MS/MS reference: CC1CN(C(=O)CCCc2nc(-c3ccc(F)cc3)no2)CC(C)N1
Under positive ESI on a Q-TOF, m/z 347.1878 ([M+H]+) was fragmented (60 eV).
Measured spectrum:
# >30%
95.0298 98.0966 115.1237 137.0520
# 5-30%
70.0654 75.0235 84.0448 113.1081 126.0918 135.0349 151.0671 163.0312 174.0362 183.1500 191.0596
# <5%
81.0707 91.0550 96.0805 112.1003 135.0409
